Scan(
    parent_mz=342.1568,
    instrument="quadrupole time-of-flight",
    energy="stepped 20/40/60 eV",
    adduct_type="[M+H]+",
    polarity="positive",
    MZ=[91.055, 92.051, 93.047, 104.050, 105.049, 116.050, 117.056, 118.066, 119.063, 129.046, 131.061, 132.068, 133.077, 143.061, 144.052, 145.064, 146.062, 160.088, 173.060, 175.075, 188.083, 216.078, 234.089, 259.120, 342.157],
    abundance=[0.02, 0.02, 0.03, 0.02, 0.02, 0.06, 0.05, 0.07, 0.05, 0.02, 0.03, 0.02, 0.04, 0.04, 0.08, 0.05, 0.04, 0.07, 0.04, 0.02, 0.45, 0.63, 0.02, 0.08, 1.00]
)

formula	C17H19N5O3
smiles	c1c(CN(C)C(=O)c2cc(C3CC3)nc3c2c(=O)[nH]n3C)noc1C
